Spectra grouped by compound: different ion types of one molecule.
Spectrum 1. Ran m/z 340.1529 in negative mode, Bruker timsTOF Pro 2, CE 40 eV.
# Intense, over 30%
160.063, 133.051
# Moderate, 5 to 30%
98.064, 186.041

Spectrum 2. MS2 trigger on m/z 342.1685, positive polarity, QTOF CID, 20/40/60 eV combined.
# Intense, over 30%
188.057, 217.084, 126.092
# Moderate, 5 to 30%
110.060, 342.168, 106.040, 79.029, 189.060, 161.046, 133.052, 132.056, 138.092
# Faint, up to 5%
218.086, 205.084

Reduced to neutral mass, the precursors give 341.1602 from 340.1529 as [M-H]-, 341.1612 from 342.1685 as [M+H]+.
FORMULA: C16H19N7O2
FRAGMENTS: from the [M-H]- precursor, 186.041 C8H4N5O-; 160.063 C7H6N5-
SMILES: CCc1noc(CC)c1CNC(=O)Nc1cnn(-c2ncccn2)c1
